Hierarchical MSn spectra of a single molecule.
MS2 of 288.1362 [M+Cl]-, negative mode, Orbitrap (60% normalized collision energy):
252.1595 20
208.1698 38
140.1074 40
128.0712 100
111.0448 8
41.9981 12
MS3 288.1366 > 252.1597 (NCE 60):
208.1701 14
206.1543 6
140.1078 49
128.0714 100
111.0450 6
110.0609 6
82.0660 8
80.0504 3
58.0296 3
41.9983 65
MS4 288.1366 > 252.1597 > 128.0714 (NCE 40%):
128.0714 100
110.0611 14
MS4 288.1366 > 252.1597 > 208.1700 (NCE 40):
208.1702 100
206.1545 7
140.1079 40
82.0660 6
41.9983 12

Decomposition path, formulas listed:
C14H23ClNO3- -(ClH)-> C14H22NO3- -(C8H12O)-> C6H10NO2-
C14H23ClNO3- -(ClH)-> C14H22NO3- -(CO2)-> C13H22NO-
Formula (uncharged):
C14H23NO3
Inferred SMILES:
C1CC(NC(=O)C2CCCCCC2)CC1C(=O)O
